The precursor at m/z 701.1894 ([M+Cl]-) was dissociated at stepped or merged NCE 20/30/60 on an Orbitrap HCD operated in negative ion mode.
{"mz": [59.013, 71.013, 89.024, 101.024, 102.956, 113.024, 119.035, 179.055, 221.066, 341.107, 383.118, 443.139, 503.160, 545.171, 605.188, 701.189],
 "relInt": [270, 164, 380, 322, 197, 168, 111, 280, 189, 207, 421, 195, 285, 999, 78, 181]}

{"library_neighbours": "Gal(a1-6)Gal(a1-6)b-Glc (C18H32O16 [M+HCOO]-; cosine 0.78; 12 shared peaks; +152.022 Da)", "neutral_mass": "666.2219", "formula": "C24H42O21", "diagnostic_ions": "113.024 = hexuronic-acid or hexose ring fragment; 59.013 = acetate or sugar cross-ring ion", "groups": "alcohol, glycoside", "smiles": "OCC1OC(OCC2OC(OCC3OC(OCC4OC(O)C(O)C(O)C4O)C(O)C(O)C3O)C(O)C(O)C2O)C(O)C(O)C1O", "name": "Isomaltotetraose", "reported_from": "Lentinula edodes"}
